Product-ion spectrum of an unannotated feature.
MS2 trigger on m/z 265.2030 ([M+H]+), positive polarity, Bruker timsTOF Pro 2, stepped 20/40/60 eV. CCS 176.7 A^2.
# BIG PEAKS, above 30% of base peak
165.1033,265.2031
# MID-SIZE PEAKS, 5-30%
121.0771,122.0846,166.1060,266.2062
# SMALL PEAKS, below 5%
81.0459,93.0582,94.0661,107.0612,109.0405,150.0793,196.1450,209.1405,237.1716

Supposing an [M+H]+ ion, M works out to 265.2030 - 1.0073 = 264.1957 Da.
For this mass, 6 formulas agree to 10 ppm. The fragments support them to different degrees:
C11H25FN4O2 -1.6 ppm, 4%
C14H24N4O +2.7 ppm, 90%
C12H29N2O2P -3.6 ppm, 4%
C13H28O5 +7.8 ppm, 3%
C7H21FN10 +8.5 ppm, 78%
Only C14H24N4O explains m/z 109.0405, assigning it to C5H5N2O+; C7H21FN10 does not.
Formula C14H24N4O matches the most product ion signal (+2.7 ppm, 5 rings plus double bonds).
Key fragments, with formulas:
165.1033 C9H13N2O+, loss of C5H12N2
122.0846 C7H10N2+, loss of C7H15N2O
121.0771 C7H9N2+, loss of C7H16N2O
Record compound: 3-tert-butyl-N,1-dimethyl-N-(pyrrolidin-3-yl)-1H-pyrazole-5-carboxamide [C14H24N4O] CN(C(=O)c1cc(C(C)(C)C)nn1C)C1CCNC1
